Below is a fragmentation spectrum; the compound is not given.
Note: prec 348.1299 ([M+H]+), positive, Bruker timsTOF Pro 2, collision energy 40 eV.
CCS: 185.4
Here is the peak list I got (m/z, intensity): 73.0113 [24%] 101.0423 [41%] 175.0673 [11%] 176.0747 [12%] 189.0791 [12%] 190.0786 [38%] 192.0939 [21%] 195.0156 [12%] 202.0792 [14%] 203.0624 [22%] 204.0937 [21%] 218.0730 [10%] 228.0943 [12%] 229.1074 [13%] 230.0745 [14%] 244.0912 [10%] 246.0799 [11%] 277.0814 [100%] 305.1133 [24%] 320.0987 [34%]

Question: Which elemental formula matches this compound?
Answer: C16H18FN5OS
Question: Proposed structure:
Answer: CSC1(C(=O)Nc2cc(-n3nnnc3C3CC3)ccc2F)CCC1
